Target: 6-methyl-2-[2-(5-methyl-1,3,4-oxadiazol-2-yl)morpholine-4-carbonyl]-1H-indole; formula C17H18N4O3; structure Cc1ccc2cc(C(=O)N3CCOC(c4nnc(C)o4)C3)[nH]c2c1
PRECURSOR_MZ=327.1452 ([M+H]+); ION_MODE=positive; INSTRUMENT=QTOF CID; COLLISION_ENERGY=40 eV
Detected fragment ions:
mzs = [103.054,130.066,158.061]
intensities = [14,20,100]
ion = ["","C9H8N+","C10H8NO+"]
CCS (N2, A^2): 177.6
